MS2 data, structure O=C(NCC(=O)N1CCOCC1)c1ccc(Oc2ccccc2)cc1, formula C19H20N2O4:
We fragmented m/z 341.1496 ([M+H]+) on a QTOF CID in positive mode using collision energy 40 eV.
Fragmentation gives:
88.075 60 C4H10NO+
141.071 177 C11H9+
197.060 999 C13H9O2+
